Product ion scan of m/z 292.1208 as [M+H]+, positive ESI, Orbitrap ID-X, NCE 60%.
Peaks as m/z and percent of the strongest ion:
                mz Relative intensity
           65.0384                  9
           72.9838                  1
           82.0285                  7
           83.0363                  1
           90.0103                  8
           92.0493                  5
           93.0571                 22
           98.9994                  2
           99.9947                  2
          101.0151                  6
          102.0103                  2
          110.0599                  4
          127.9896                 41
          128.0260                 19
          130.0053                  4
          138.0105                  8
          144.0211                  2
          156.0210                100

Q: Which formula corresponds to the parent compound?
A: C15H18ClN3O
Q: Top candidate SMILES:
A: CCn1cc(Cl)cc1C(=O)NCC(N)c1ccccc1
